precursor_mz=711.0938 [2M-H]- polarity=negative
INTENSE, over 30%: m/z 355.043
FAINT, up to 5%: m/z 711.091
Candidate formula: C14H16N2O5S2. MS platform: Bruker timsTOF Pro 2. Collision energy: 20 eV. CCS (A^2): 237.8.
